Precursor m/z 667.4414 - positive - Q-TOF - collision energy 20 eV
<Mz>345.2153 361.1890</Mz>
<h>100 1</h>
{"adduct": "[2M+Na]+", "formula": "C18H30N2O3", "precursor_ion": "C36H60N4NaO6+"}
